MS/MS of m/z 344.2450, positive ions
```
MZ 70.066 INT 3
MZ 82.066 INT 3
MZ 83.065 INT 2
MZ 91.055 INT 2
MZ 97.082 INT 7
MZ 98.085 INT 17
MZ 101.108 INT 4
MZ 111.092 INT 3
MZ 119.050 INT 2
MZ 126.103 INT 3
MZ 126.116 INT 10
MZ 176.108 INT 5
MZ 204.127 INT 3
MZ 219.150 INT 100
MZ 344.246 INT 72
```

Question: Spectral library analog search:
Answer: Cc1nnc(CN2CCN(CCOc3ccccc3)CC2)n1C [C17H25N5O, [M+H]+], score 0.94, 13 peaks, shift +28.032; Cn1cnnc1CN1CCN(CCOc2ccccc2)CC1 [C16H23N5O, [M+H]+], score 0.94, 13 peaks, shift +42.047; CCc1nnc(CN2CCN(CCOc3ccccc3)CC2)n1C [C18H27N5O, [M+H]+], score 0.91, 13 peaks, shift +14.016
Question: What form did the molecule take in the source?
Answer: [M+H]+
Question: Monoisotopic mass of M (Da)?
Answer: 343.2372
Question: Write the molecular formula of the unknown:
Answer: C19H29N5O
Question: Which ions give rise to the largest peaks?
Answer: 219.150 C13H19N2O+; 204.127 C10H14N5+; 176.108 C11H14NO+; 126.116 C7H14N2+; 126.103 C6H12N3+; 101.108 C5H13N2+; 98.085 C5H10N2+
Question: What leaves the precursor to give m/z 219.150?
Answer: C6H11N3
Question: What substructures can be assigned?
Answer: tertiary amine; benzene ring; piperazine
Question: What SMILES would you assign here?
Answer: CC(C)c1nnc(CN2CCN(CCOc3ccccc3)CC2)n1C
Question: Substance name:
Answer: 1-{[4-methyl-5-(propan-2-yl)-4H-1,2,4-triazol-3-yl]methyl}-4-(2-phenoxyethyl)piperazine
Question: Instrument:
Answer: Bruker timsTOF Pro 2
Question: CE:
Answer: stepped 20/40/60 eV
Question: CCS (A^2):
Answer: 184.5
